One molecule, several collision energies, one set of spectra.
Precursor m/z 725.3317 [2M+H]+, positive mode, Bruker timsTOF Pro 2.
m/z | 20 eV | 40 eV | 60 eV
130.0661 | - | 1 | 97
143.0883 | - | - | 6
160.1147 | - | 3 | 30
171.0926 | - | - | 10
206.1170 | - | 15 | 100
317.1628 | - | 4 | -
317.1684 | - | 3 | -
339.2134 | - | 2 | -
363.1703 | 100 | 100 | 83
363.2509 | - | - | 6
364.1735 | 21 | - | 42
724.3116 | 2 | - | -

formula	C22H22N2O3
smiles	C(=O)(O)C1(c2ccccc2)CCN(C(=O)Cc2c[nH]c3ccccc23)CC1
